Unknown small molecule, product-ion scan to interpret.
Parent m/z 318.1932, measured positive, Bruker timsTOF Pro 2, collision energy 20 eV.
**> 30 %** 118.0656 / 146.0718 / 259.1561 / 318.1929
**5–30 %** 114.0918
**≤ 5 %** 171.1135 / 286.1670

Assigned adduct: [M+H]+. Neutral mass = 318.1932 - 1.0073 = 317.1859 Da.
My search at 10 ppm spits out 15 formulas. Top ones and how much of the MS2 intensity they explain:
C13H24FN5O3 -1.2 ppm, 24%
C16H23N5O2 +2.4 ppm, 100%
C11H21F2N9 -9.1 ppm, 29%
Since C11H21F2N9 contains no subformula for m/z 259.1561, and C16H23N5O2 yields C14H19N4O+, the latter is preferred.
Most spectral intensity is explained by C16H23N5O2; it sits at +2.4 ppm with RDBE 8.
Interpreting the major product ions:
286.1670 C15H20N5O+, loss of methanol (CH4O)
259.1561 C14H19N4O+, loss of C2H5NO
171.1135 C8H15N2O2+, loss of C8H9N3
146.0718 C8H8N3+, loss of C8H16N2O2
118.0656 C8H8N+, loss of C8H16N4O2
114.0918 C6H12NO+, loss of C10H12N4O
These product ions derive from c12cc(CN3CCCC3(COC)C(=O)NC)ccc1n(C)nn2, molecular formula C16H23N5O2.
